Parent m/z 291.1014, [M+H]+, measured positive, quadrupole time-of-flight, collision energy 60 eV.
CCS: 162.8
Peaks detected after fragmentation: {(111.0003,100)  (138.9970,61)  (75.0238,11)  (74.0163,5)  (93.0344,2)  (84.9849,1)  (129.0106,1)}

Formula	C14H15ClN4O
Smiles	O=C(c1ccccc1Cl)N1CCCC(n2ccnn2)C1
